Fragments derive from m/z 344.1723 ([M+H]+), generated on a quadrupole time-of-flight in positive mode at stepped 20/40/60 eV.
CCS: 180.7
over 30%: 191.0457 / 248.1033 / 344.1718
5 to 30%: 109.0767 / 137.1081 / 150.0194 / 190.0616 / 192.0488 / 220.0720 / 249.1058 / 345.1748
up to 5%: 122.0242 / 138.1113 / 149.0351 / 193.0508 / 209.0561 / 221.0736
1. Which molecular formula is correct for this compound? C17H21N5O3
2. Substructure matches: amide; furan; pyrazole; pyrimidine
3. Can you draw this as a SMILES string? c1nc2oc(C)c(C(=O)NCCCn3nc(C)cc3C)c2c(=O)n1C
